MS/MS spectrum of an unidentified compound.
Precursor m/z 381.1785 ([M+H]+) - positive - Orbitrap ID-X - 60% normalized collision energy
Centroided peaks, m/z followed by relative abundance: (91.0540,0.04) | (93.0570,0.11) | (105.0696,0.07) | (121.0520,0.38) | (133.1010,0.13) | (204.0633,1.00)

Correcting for [M+H]+, the parent compound comes out at 381.1785 - 1.0073 = 380.1712 Da.
Accurate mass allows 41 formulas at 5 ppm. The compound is C20H23F3N2O2 (+0.2 ppm, 9 rings plus double bonds).
The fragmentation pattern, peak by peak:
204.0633 C9H9F3NO+, loss of C11H15NO
133.1010 C10H13+, loss of C10H11F3N2O2
121.0520 C7H7NO+, loss of C13H17F3NO
105.0696 C8H9+, loss of C12H15F3N2O2
93.0570 C6H7N+, loss of C14H17F3NO2
91.0540 C7H7+, loss of C13H17F3N2O2; benzyl/tropylium
Cleaved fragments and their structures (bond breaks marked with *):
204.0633 *C(C)c1ccc(OCC(F)(F)F)cn1
133.1010 *Cc1ccc(C(C)C)cc1
121.0520 *Oc1ccc(C(*)C)nc1
91.0540 *Cc1ccc(*)cc1
This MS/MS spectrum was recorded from CC(C)c1ccc(CC(=O)NC(C)c2ccc(OCC(F)(F)F)cn2)cc1, which has the formula C20H23F3N2O2.
